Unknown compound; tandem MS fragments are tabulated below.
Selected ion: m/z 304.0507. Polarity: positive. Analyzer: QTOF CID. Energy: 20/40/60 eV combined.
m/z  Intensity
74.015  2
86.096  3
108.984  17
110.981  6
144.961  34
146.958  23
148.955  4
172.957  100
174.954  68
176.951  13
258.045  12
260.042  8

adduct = [M+H]+
precursor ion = C13H16Cl2NO3+
formula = C13H15Cl2NO3
rdbe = 6
groups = carboxylic acid; amide; benzene ring; aryl chloride
smiles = CC(C)CC(NC(=O)c1ccc(Cl)cc1Cl)C(=O)O
name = 2-[(2,4-dichlorophenyl)formamido]-4-methylpentanoic acid
